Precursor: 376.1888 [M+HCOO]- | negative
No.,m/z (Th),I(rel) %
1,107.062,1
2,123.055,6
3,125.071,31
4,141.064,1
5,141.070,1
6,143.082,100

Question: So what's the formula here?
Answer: C18H25N3O3
Question: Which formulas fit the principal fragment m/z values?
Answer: 143.082 C6H11N2O2-, 125.071 C6H9N2O-, 123.055 C6H7N2O-
Question: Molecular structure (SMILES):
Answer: NC(=O)CC1CN(C(=O)NCCC2(c3ccccc3)CC2)CC1O
Question: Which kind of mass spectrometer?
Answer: Bruker timsTOF Pro 2
Question: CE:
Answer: 40 eV
Question: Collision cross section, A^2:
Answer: 191.9
